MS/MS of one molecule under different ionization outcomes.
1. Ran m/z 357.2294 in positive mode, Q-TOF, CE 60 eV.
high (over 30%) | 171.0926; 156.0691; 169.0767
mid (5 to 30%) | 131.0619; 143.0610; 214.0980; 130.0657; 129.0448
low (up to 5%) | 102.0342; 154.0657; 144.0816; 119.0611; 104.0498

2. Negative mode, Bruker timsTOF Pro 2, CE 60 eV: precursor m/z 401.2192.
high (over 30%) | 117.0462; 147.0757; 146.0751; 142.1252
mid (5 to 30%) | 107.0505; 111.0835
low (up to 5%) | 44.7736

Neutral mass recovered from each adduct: 356.2221 from 357.2294 as [M+H]+; 356.2210 from 401.2192 as [M+HCOO]-.
- Molecular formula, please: C20H28N4O2
- Which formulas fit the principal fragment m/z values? from the [M+H]+ precursor, 171.0926 C11H11N2+; 169.0767 C11H9N2+; 156.0691 C10H8N2+; 143.0610 C9H7N2+; 131.0619 C8H7N2+
- Please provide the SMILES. CC1(CNC(=O)NCc2nc3ccccc3n2C2CC2)CCCCC1O
